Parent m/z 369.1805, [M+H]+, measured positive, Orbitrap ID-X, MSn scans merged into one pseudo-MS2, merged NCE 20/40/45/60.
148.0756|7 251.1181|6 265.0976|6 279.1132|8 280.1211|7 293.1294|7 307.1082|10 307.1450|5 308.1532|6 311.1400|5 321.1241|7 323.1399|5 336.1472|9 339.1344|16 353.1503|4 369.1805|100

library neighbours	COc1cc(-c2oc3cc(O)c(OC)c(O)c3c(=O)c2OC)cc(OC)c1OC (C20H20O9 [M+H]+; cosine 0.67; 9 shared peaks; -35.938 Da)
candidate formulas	C21H24N2O4 (-1.0 ppm), C17H28F3O3P (+1.1 ppm), C13H26ClFN6O3 (-1.8 ppm), C14H24N8O2S (-2.9 ppm), C17H31F2O2PS (-4.9 ppm); 34 CHNOPSFCl formulas within 5 ppm
formula	C21H24N2O4
fragments	339.1344 C19H19N2O4+, 336.1472 C20H20N2O3+, 307.1082 C18H15N2O3+, 293.1294 C18H17N2O2+, 279.1132 C17H15N2O2+
rdbe	11
groups	methoxy; benzene ring; pyrazole
smiles	O(CC)c1ccc(-c2cn(C)nc2-c2cc(OC)c(OC)c(OC)c2)cc1
name	Tubulin inhibitor 1
